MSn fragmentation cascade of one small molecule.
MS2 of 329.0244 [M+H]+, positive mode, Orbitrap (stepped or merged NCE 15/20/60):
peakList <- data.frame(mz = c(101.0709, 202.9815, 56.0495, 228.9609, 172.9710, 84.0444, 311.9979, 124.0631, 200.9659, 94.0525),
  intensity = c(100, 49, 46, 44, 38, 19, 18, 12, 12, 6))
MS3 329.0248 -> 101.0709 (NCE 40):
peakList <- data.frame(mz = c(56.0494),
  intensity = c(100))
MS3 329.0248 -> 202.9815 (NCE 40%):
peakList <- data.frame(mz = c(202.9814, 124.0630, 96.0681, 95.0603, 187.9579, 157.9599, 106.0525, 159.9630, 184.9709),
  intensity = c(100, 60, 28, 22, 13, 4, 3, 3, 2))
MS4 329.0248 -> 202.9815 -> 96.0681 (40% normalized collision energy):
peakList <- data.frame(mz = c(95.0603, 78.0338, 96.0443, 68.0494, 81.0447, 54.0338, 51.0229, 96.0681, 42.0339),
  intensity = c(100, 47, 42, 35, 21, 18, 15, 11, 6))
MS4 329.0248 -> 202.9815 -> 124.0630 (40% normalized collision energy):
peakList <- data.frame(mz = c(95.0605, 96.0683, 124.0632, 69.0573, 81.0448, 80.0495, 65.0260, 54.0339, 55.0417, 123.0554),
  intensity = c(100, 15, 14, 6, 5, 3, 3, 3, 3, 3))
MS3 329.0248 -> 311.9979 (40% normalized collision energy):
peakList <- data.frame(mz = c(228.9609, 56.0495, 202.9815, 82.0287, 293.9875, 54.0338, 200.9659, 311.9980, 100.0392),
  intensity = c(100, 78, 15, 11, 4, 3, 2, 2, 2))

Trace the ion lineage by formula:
C11H14BrN4O3+ -(C7H5BrN2O2)-> C4H9N2O+
C11H14BrN4O3+ -(C5H6N2O2)-> C6H8BrN2O+ -(CBrO)-> C5H8N2+
C11H14BrN4O3+ -(C5H6N2O2)-> C6H8BrN2O+ -(Br)-> C6H8N2O+
C11H14BrN4O3+ -(H3N)-> C11H11BrN3O3+
FORMULA	C11H13BrN4O3
NAME	1-{[(5-bromo-1-methyl-2-oxo-1,2-dihydropyridin-3-yl)carbamoyl]amino}cyclopropane-1-carboxamide
SMILES	c1(Br)cc(NC(=O)NC2(C(N)=O)CC2)c(=O)n(C)c1
